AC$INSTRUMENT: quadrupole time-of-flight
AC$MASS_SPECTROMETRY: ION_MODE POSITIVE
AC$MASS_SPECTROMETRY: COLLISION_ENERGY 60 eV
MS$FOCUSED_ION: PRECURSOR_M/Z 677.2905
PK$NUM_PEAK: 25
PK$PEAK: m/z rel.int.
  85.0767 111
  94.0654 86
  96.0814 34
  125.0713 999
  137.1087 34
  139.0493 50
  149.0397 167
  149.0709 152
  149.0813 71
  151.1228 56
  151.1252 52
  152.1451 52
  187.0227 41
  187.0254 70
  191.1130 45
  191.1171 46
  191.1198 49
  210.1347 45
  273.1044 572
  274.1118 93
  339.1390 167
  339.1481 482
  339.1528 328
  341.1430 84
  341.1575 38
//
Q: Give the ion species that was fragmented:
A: [2M+H]+
Q: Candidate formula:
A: C15H22N4O3S
Q: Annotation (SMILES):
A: O=S(=O)(c1cnn2c1OCCC2)N1CCN(C23CC(C2)C3)CC1
